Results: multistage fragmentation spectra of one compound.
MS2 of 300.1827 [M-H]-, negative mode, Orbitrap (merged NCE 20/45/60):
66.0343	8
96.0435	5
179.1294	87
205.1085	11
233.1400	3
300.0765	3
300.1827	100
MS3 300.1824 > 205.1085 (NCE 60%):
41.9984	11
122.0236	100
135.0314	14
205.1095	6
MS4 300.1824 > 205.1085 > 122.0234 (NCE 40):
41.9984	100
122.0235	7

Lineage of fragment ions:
C16H22N5O- -(C6H9N)-> C10H13N4O- -(C6H11)-> C4H2N4O-
Which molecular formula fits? C16H23N5O. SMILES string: CC(C(=O)Nc1n[nH]c(CCC2CCCC2)n1)n1cccc1.
